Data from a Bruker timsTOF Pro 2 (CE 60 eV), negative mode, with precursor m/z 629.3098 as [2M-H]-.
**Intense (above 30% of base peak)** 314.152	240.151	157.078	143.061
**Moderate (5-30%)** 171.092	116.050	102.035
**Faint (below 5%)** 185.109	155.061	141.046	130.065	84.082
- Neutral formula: C17H21N3O3
- Major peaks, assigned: 314.152 C17H20N3O3-; 240.151 C15H18N3-; 171.092 C11H11N2-; 157.078 C10H9N2-; 143.061 C9H7N2-; 116.050 C8H6N-; 102.035 C7H4N-
- Structure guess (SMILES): N#Cc1cccc(CN2CCN(C3(C(=O)O)CCOC3)CC2)c1
